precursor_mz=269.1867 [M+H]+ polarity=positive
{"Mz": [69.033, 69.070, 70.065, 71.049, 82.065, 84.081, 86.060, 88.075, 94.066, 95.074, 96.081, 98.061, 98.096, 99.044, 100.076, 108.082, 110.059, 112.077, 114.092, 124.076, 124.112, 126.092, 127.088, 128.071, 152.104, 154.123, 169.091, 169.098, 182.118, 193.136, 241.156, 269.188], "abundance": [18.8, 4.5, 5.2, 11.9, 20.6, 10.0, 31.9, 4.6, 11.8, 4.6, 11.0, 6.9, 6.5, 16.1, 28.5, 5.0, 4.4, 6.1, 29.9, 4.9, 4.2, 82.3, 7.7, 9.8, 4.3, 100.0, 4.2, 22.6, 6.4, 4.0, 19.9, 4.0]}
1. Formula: C14H24N2O3
2. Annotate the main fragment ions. 241.156 C12H21N2O3+, 169.098 C8H13N2O2+, 154.123 C9H16NO+, 126.092 C7H12NO+, 114.092 C6H12NO+, 100.076 C5H10NO+, 86.060 C4H8NO+, 82.065 C5H8N+
3. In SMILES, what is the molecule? CC1C(N2CCOCC2)CCN1C(=O)C1(C)COC1
4. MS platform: Bruker timsTOF Pro 2
5. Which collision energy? 40 eV
6. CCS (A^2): 164.4
